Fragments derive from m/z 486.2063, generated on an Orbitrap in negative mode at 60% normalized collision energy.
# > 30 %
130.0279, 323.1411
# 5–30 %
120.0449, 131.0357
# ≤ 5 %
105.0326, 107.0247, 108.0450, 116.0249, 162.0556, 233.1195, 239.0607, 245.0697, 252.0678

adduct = [M-H]-
formula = C26H26FN7O2
precursor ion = C26H25FN7O2-
fragments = 323.1411 C17H16FN6-; 162.0556 C9H8NO2-; 131.0357 C6H3N4-; 120.0449 C7H6NO-; 108.0450 C6H6NO-
smiles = C=CC(=O)Nc1cccc(Oc2nc(Nc3ccc(N4CCN(C)CC4)c(F)c3)nc3[nH]ccc23)c1
name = Avitinib
